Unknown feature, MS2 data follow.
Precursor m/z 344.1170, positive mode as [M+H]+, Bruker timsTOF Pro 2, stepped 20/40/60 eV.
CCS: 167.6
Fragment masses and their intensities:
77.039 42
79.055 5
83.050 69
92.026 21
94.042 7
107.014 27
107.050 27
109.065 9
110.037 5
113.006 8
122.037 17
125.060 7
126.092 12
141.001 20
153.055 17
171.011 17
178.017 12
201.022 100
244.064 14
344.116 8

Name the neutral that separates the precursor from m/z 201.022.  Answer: C7H13NO2
Molecular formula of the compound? C15H21NO6S
Molecular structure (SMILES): COc1cccc(OC)c1S(=O)(=O)N1CCOCC12CCOC2
